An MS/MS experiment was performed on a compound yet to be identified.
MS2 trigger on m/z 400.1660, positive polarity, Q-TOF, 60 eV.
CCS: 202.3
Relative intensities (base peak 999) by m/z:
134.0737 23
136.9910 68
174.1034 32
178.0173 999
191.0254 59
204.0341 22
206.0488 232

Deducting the [M+H]+ adduct from the precursor gives 400.1660 - 1.0073 = 399.1587 Da.
Accurate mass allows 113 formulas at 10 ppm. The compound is C19H22ClN7O (+3.2 ppm, 12 rings plus double bonds).
Reading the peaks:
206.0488 C10H9ClN3+, loss of C9H14N4O
178.0173 C8H5ClN3+, loss of C11H18N4O
174.1034 C10H12N3+, loss of C9H11ClN4O
136.9910 C6H2ClN2+, loss of C13H21N5O
Substructures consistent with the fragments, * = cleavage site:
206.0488 *CCC(C*)Nc1ncc(C#N)cc1Cl
174.1034 *c1nc(C)c(C)c(N2CCC(*)C2)n1
136.9910 *c1ncc(C#N)cc1Cl
The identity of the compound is N(c1ncc(C#N)cc1Cl)C1CCN(c2nc(C(=O)N(C)C)nc(C)c2C)C1, formula C19H22ClN7O.
